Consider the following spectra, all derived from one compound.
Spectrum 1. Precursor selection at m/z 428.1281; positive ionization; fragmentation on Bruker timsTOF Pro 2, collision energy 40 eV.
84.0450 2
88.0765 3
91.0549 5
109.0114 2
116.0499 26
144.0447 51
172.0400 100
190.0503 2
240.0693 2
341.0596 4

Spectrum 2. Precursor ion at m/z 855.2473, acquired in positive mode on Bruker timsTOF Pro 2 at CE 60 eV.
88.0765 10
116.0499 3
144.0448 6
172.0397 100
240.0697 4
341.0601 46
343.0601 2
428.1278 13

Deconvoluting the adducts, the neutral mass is 427.1208 from 428.1281 as [M+H]+; 427.1200 from 855.2473 as [2M+H]+.
1. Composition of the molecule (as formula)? C21H21N3O5S
2. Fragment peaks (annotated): from the [M+H]+ precursor, 341.0596 C17H13N2O4S+, 172.0400 C10H6NO2+, 144.0447 C9H6NO+, 116.0499 C8H6N+, 91.0549 C7H7+
3. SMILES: c1cccc2nc(O)cc(C(=O)NCc3ccccc3S(=O)(=O)N3CCOCC3)c12
